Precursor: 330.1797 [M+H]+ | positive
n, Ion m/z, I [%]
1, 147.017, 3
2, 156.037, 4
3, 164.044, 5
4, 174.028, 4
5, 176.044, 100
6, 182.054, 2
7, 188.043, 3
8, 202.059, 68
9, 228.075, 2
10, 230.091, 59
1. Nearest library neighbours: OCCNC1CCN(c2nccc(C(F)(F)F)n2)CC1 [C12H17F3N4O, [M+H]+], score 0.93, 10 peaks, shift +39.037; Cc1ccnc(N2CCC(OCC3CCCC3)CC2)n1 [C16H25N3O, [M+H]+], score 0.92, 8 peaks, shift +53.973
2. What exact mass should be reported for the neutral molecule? 329.1715
3. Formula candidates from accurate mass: C16H22F3N3O (+2.8 ppm), C9H19F4N9 (+7.5 ppm), C13H23N5O5 (+7.6 ppm), C15H30ClF2NS (-9.5 ppm); 33 CHNOPSFCl formulas within 10 ppm
4. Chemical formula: C16H22F3N3O
5. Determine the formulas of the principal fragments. 230.091 C10H11F3N3+; 202.059 C8H7F3N3+; 176.044 C6H5F3N3+
6. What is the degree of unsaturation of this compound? 6
7. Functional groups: piperidine, pyrimidine, trifluoromethyl
8. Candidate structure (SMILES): FC(F)(F)c1ccnc(N2CCC(OCC3CCCC3)CC2)n1
9. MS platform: Bruker timsTOF Pro 2
10. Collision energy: 40 eV
11. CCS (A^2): 180.6
